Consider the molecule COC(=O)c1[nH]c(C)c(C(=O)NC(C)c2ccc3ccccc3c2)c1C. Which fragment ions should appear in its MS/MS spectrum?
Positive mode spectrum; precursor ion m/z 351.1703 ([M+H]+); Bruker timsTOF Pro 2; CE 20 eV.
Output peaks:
+++ (> 30 %): 155.0863 [C12H11+] 197.0930 [C9H13N2O3+]
++ (5–30 %): 165.0668 [C8H9N2O2+]
+ (≤ 5 %): 154.0854 [C8H12NO2+] 180.0660 [C9H10NO3+] 351.1716 [C21H23N2O3+]
Ion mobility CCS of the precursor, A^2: 189.8
